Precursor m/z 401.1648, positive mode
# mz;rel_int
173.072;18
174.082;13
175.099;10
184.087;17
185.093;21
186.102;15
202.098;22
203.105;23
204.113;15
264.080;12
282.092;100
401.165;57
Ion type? [M+H]+. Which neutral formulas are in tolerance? C20H24N4O3S (+1.5 ppm), C13H29N4O6PS (+7.5 ppm), C10H19F3N10O4 (+8.1 ppm); 131 CHNOPSFCl formulas within 10 ppm. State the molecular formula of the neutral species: C20H24N4O3S. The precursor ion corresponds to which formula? C20H25N4O3S+. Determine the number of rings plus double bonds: 11. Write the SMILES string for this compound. CS(=O)(=O)N1CCCC(Nc2ncccc2C(=O)N2CCc3ccccc32)C1. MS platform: Bruker timsTOF Pro 2. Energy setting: 20/40/60 eV combined. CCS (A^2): 197.2.
